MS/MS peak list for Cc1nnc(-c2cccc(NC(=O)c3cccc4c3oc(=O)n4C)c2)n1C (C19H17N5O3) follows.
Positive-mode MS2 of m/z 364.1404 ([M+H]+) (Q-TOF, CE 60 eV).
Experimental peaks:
189.114; 100 = C10H13N4+ | 188.105; 40 | 187.099; 29 = C10H11N4+ | 176.035; 96 = C9H6NO3+ | 161.094; 39 | 160.087; 35 = C9H10N3+ | 148.040; 35 = C8H6NO2+ | 120.045; 98 = C7H6NO+
